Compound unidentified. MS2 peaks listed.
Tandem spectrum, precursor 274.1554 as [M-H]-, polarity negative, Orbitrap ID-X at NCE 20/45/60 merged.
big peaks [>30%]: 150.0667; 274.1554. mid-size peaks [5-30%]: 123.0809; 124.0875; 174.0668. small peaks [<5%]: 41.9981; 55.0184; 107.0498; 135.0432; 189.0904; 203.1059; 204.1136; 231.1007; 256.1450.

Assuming [M-H]-, what neutral mass results? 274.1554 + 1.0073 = 275.1627 Da.
Candidate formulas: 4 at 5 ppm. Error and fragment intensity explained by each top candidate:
C10H22ClN7 +0.6 ppm, 22%
C10H21F4N3O +2.2 ppm, 3%
C15H21N3O2 -2.5 ppm, 100%
C8H18FN9O +3.1 ppm, 96%
Most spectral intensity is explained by C15H21N3O2; it sits at -2.5 ppm with RDBE 7.
Fragment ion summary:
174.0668 C9H8N3O-, loss of C6H12O
150.0667 C7H8N3O-, loss of C8H12O
135.0432 C6H5N3O-, loss of C9H15O
124.0875 C6H10N3-, loss of C9H10O2
123.0809 C8H11O-, loss of C7H9N3O
Fragments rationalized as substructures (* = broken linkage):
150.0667 *C(=O)Nc1n[nH]c(CC)c1C
124.0875 *Nc1n[nH]c(CC)c1C
123.0809 *c1cc(C(C)C)oc1C
Formula C15H21N3O2 - structure CCc1[nH]nc(NC(=O)c2cc(C(C)C)oc2C)c1C.
